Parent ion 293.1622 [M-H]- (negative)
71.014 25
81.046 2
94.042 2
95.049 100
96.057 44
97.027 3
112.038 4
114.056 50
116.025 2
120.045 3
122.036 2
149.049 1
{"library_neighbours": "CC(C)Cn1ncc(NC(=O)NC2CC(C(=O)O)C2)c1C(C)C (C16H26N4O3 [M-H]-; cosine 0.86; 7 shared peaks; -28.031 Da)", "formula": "C14H22N4O3", "fragments": "114.056 C5H8NO2-; 96.057 C4H6N3-; 71.014 C3H3O2-", "rdbe": "6", "smiles": "C1(NC(=O)Nc2cnn(CCCC)c2C)CC(C(=O)O)C1", "instrument": "Bruker timsTOF Pro 2", "collision_energy": "60 eV", "ccs": "170.6"}
